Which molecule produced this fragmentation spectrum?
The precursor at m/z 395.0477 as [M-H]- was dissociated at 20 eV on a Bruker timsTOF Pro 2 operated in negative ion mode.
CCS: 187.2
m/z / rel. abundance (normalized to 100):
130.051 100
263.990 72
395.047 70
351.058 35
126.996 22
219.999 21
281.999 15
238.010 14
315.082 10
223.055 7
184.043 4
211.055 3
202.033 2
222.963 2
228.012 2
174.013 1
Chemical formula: C17H17ClN2O5S. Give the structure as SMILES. O=C(O)C1COCCN1C(=O)Cc1csc(COc2ccc(Cl)cc2)n1.
